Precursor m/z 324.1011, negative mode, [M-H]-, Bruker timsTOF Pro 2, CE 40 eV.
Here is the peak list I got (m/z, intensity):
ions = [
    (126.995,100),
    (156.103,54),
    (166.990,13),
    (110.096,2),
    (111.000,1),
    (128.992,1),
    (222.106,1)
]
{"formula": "C16H20ClNO4", "groups": "carboxylic acid; amide; benzene ring; piperidine; aryl chloride", "smiles": "O=C(O)CCC1CCCN(C(=O)COc2ccc(Cl)cc2)C1", "name": "3-{1-[2-(4-chlorophenoxy)acetyl]piperidin-3-yl}propanoic acid"}
